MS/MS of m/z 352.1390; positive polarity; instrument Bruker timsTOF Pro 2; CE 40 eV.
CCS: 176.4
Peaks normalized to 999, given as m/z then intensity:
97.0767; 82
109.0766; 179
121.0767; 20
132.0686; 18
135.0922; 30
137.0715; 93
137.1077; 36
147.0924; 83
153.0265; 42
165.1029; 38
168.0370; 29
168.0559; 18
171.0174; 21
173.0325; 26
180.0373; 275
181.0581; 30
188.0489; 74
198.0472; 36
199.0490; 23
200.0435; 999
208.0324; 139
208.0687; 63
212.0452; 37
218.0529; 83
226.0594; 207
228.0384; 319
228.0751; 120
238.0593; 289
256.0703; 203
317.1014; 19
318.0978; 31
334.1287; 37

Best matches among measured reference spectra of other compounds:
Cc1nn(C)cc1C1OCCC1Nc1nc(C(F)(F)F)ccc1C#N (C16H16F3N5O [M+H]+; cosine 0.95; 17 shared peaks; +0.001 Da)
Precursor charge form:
[M+H]+
Candidate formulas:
C16H16F3N5O (+2.9 ppm), C10H18FN7O6 (+4.2 ppm), C19H15F2N5 (+6.2 ppm), C10H21ClF3N5O3 (+9.2 ppm); 66 CHNOPSFCl formulas within 10 ppm
Formula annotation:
C16H16F3N5O
Composition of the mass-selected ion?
C16H17F3N5O+
Annotated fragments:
256.0703 C11H9F3N3O+, 238.0593 C11H7F3N3+, 228.0384 C9H5F3N3O+, 226.0594 C10H7F3N3+, 208.0324 C9H4F2N3O+, 200.0435 C8H5F3N3+, 180.0373 C8H4F2N3+, 109.0766 C6H9N2+
Structure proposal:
Cc1c(C2OCCC2Nc2nc(C(F)(F)F)ccc2C#N)cnn1C
